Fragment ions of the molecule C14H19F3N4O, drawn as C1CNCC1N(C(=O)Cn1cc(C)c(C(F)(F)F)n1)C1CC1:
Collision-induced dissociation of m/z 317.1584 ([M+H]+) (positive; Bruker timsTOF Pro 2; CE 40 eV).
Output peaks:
163.0486 100 C6H6F3N2+
143.0424 14
171.0368 7 C7H5F2N2O+
82.0659 7 C5H8N+
110.0972 7 C7H12N+
257.1407 6 C14H17N4O+
191.0439 4 C7H6F3N2O+
121.0773 4
70.0664 4 C4H8N+
116.0314 4
111.0923 3 C6H11N2+
CCS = 169.9
